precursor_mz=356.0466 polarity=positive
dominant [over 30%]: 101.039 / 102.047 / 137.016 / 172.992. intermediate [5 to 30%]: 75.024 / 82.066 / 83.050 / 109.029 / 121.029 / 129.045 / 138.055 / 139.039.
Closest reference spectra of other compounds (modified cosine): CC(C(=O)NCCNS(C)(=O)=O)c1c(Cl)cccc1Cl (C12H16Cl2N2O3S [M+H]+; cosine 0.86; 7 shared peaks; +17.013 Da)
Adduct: [M+H]+
What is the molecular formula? C16H15Cl2NO4
Which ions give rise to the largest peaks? 172.992 C8H7Cl2+, 138.055 C7H8NO2+, 137.016 C8H6Cl+, 121.029 C7H5O2+, 109.029 C6H5O2+, 102.047 C8H6+, 101.039 C8H5+, 75.024 C6H3+
Q: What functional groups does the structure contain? carboxylic acid, amide, benzene ring, furan, aryl chloride
Please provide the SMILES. Cc1coc(CC(=O)O)c1C(=O)NC(C)c1ccc(Cl)cc1Cl
MS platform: Bruker timsTOF Pro 2
Collision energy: 60 eV
